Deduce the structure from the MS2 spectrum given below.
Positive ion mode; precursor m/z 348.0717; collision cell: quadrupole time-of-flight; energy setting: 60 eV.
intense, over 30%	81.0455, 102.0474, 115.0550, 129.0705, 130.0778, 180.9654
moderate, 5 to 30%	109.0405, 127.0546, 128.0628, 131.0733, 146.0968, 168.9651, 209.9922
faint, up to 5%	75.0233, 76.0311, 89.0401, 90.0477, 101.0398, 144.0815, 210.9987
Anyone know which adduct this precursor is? [M+H]+. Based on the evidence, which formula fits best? C16H18BrN3O. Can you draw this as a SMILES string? c1(C2(CN(C)C(=O)Cc3ccn[nH]3)CC2)ccc(Br)cc1.
